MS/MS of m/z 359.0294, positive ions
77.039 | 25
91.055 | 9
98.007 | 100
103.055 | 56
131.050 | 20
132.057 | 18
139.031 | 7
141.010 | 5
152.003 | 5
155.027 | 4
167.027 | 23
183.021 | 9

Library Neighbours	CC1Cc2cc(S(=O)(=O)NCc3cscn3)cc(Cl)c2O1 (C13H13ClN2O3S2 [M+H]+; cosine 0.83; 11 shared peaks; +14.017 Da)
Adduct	[M+H]+
Candidate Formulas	C11H10N4O8S (+0.5 ppm), C14H15ClN2O3S2 (+2.4 ppm), C10H5F3N8O2S (+3.6 ppm); 172 CHNOPSFCl formulas within 10 ppm
Formula	C14H15ClN2O3S2
Diagnostic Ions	91.055 = benzyl/tropylium, 77.039 = phenyl
Smiles	CC1Cc2cc(S(=O)(=O)N(C)Cc3nccs3)cc(Cl)c2O1
Instrument	Bruker timsTOF Pro 2
Collision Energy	60 eV
Ccs	183.3
